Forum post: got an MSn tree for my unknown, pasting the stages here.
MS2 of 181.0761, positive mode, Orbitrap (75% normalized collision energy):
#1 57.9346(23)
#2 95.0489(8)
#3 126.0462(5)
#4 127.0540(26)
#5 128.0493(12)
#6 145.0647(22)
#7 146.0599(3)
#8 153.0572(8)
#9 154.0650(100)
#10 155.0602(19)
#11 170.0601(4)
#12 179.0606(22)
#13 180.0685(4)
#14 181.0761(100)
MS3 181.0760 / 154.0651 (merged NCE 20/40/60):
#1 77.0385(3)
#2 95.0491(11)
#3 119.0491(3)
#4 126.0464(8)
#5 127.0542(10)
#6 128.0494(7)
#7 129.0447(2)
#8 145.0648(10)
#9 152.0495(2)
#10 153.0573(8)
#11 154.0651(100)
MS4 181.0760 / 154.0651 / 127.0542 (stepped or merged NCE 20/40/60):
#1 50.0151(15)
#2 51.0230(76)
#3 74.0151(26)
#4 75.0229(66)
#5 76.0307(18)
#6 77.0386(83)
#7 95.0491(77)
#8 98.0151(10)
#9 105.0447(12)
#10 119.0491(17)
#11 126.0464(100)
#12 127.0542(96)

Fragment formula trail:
C12H9N2+, minus CHN gives C11H8N+, minus CHN gives C10H7+
Adduct: [M+H]+
Formula: C12H8N2
Smiles: c1cnc2c(c1)ccc1cccnc12
Name: 1,10-phenanthroline
